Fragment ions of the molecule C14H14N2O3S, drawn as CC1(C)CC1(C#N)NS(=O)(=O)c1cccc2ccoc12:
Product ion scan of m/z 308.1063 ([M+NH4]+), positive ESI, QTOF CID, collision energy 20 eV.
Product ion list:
109.0766 53 C6H9N2+
110.0839 32 C6H10N2+
117.0337 17 C8H5O+
165.0007 12 C8H5O2S+
180.9959 100 C8H5O3S+
264.0699 20 C13H14NO3S+
291.0804 68 C14H15N2O3S+
308.1065 5
CCS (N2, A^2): 172.7
